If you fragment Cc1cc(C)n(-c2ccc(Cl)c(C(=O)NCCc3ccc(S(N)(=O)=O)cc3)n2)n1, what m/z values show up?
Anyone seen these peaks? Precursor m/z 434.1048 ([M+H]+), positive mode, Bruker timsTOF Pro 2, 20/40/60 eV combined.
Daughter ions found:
170.072 100 C10H8N3+
171.080 999
206.048 472 C10H9ClN3+
234.044 155
434.106 779 C19H21ClN5O3S+
